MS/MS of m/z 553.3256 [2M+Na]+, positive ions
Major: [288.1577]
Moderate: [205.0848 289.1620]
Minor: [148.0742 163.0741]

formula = C15H23NO3
smiles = O=C(O)CC1CCCCN1C(=O)CC1=CCCCC1
instrument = Bruker timsTOF Pro 2
collision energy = 40 eV
ccs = 232.2
